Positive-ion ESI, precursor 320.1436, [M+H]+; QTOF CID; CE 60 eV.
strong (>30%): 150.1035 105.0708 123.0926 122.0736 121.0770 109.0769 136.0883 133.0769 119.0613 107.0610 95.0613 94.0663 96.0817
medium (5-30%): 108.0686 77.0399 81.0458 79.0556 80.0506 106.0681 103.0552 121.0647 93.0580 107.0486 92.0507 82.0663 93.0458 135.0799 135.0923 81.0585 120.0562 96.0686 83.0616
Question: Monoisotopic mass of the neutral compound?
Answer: 319.1354
Question: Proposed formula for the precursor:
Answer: C16H22N3O2S+
Question: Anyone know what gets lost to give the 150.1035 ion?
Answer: C8H10O2S
Question: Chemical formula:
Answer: C16H21N3O2S
Question: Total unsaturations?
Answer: 8
Question: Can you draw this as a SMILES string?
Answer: Cc1ccc(CS(=O)(=O)N2CCCc3c(cnn3C)C2)cc1
